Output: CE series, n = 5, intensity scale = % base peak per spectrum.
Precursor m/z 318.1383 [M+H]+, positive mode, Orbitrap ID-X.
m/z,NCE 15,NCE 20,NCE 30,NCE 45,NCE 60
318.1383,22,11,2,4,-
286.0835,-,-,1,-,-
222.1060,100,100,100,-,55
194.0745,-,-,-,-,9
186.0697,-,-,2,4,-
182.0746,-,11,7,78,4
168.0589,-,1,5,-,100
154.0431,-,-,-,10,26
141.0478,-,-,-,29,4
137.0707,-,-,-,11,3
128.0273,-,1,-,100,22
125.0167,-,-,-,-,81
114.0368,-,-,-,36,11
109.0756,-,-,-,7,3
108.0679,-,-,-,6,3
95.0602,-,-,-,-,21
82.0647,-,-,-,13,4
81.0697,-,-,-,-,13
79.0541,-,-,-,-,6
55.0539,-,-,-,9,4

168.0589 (C7H10N3S+) becomes the base peak at high energy, while 222.1060 (C11H16N3S+) holds that role at low energy.
Q: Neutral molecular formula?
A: C15H19N5OS
Q: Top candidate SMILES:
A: c1cnc(OCC2CCCN(c3nnc(C4CC4)s3)C2)nc1
